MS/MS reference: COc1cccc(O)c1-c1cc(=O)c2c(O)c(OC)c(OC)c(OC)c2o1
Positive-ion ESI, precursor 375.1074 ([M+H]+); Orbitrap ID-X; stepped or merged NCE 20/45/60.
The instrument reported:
mz	Relative intensity	assignment
375.107	1000	C19H19O8+
345.061	487	C17H13O8+
197.008	275
169.013	190
327.050	165	C17H11O7+
215.019	146
227.055	78
121.065	65
149.060	47
113.023	38
151.039	29
360.084	23	C18H16O8+
212.032	21
